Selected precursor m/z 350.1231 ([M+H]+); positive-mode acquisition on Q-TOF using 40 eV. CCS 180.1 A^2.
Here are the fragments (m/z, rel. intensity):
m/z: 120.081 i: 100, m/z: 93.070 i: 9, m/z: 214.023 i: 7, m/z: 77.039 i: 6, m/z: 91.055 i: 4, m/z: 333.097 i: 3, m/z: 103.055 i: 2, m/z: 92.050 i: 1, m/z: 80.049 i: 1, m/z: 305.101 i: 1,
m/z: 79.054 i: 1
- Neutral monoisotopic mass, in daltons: 349.1150
- Deduce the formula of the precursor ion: C16H15F3N5O+
- Label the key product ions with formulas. 214.023 C8H3F3N3O+, 120.081 C8H10N+, 77.039 C6H5+
- Fragment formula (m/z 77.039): C6H5+
- Anyone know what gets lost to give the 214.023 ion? C8H12N2
- Elemental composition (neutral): C16H14F3N5O
- Double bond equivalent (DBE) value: 11
- functional_groups: amide, pyridine, pyrazole, pyrimidine, trifluoromethyl
- Top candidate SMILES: Cc1cnc(CNC(=O)c2cc3nccc(C(F)(F)F)n3n2)c(C)c1
